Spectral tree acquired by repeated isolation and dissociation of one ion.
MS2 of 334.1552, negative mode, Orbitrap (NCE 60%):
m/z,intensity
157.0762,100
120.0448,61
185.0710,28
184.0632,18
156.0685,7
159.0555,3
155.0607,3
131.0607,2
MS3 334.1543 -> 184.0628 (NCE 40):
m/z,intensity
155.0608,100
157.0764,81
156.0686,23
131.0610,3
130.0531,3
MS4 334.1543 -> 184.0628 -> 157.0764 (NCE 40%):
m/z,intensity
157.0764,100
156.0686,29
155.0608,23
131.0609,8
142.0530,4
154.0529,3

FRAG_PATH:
C20H20N3O2- -(C9H12NO)-> C11H8N2O-
1. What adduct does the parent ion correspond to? [M-H]-
2. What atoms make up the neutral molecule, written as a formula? C20H21N3O2
3. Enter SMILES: CCOc1ccc(N2CC(c3nc4ccc(C)cc4[nH]3)CC2=O)cc1
